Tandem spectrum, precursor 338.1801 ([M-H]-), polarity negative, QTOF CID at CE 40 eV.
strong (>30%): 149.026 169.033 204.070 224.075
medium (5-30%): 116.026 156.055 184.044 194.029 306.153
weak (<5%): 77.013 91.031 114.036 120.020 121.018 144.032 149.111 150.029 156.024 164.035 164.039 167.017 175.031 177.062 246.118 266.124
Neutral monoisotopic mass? 339.1871. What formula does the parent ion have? C16H22F2N5O-. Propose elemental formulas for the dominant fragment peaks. 306.153 C15H18F2N5-, 224.075 C9H8F2N5-, 194.029 C7H2F2N5-, 184.044 C6H4F2N5-, 169.033 C6H3F2N4-, 167.017 C6HF2N4-, 149.026 C6H2FN4-, 144.032 C6H2N5-. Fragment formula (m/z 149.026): C6H2FN4-. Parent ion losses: CH4O (methanol) to 306.153. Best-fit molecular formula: C16H23F2N5O. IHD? 7. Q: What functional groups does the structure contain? methoxy; aniline nitrogen. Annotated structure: CCC1(CC)C(Nc2ccc3nnc(C(F)F)n3n2)C(C)C1OC.
